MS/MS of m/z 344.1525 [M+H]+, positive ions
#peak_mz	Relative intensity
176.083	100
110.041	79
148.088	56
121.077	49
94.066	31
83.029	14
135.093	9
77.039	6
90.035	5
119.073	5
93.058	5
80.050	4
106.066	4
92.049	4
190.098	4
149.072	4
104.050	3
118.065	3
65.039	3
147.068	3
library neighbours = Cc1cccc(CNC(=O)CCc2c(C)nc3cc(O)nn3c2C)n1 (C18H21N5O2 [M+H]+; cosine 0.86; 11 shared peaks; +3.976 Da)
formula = C17H18FN5O2
smiles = c1nc(CNC(=O)CCc2c(C)nc3cc(O)nn3c2C)ccc1F
instrument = Bruker timsTOF Pro 2
collision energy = 60 eV
ccs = 177.8
